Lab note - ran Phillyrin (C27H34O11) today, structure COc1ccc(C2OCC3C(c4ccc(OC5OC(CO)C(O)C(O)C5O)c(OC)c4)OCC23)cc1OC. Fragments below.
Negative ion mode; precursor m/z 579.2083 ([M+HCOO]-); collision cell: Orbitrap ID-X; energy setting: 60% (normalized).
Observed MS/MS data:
44.9978:100 121.0293:36 356.1266:26
